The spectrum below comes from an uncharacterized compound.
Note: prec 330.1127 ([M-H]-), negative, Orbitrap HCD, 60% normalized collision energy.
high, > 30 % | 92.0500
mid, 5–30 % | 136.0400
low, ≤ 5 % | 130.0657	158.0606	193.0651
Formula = C21H17NO3
Smiles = CC(=CC(=O)Nc1ccccc1C(=O)O)c1ccc2ccccc2c1
